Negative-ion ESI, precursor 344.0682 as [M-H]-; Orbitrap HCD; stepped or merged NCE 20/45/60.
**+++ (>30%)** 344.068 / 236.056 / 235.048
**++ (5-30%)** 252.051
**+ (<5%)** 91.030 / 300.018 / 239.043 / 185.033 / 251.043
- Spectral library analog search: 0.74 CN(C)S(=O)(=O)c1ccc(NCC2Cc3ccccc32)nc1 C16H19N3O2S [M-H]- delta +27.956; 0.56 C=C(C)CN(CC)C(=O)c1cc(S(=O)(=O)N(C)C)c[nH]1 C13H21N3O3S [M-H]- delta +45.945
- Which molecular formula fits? C14H14F3N3O2S
- Suggested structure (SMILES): c1cc(S(=O)(=O)N(C)C)cnc1Nc1cccc(C(F)(F)F)c1
- What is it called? N,N-dimethyl-6-[3-(trifluoromethyl)anilino]-3-pyridinesulfonamide
